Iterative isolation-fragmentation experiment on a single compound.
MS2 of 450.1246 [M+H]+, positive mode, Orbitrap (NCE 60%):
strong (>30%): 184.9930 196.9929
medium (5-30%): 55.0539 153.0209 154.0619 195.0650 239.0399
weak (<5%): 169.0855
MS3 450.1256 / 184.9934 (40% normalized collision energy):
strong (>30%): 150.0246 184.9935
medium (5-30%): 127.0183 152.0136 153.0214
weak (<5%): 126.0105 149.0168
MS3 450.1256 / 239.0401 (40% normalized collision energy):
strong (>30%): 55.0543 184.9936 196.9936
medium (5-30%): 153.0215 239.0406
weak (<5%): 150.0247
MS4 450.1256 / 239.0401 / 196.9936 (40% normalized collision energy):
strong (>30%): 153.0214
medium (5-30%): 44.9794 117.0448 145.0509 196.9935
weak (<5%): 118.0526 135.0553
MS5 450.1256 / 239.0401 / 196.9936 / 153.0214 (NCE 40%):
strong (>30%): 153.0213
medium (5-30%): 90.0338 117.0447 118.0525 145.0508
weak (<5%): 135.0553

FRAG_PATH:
C21H25ClN3O4S+, minus C14H19NO4 gives C7H6ClN2S+
C21H25ClN3O4S+, minus C10H13NO4 gives C11H12ClN2S+, minus C3H6 gives C8H6ClN2S+, minus CS gives C7H6ClN2+
Q: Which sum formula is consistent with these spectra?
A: C21H24ClN3O4S
Q: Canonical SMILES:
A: COc1cc(C(=O)NC(=S)Nc2cccc(Cl)c2N2CCCC2)cc(OC)c1OC
